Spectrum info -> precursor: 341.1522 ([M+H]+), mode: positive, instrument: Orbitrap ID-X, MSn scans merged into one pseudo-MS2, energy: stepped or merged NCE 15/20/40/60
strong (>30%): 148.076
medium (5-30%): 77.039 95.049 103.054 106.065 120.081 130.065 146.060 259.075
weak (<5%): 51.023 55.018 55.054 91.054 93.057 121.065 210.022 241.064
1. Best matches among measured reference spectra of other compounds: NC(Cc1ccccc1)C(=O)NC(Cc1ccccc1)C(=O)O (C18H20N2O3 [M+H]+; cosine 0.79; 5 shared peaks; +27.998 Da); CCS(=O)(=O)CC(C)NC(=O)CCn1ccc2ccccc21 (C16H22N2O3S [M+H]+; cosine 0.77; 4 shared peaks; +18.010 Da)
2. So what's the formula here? C16H24N2O4S
3. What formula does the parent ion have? C16H25N2O4S+
4. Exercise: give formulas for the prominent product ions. 259.075 C10H15N2O4S+, 148.076 C9H10NO+, 146.060 C9H8NO+, 130.065 C9H8N+, 120.081 C8H10N+, 106.065 C7H8N+, 103.054 C8H7+, 77.039 C6H5+
5. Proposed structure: C1CCCC(N(C)S(=O)(=O)Nc2cccc(CCC(=O)O)c2)C1
6. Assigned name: 3-(3-{[cyclohexyl(methyl)sulfamoyl]amino}phenyl)propanoic acid
